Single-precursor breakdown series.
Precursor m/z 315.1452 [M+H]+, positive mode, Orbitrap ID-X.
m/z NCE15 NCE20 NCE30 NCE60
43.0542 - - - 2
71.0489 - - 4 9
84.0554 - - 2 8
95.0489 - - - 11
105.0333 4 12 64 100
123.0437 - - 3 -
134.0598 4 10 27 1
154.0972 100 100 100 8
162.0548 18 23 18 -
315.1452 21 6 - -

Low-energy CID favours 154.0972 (C7H12N3O+), whereas high-energy CID favours 105.0333 (C7H5O+).
formula: C16H18N4O3
smiles: c1(NC(=O)CNC(=O)c2ccccc2)cnn(C2CCOC2)c1
